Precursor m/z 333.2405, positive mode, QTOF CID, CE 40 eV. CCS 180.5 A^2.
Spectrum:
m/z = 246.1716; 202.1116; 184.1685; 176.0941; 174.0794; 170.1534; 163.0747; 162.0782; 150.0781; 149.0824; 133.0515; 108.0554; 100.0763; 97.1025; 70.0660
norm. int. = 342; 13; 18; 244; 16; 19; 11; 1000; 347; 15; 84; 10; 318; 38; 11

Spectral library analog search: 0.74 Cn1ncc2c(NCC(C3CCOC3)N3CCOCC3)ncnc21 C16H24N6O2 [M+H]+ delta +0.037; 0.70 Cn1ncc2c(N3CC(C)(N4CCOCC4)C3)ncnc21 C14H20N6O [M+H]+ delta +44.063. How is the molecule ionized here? [M+H]+. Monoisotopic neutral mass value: 332.2325. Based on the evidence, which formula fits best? C17H28N6O. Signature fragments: 100.0763 = methylene-morpholinium. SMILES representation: CCC(CC)C(CNc1ncnc2c1cnn2C)N1CCOCC1.
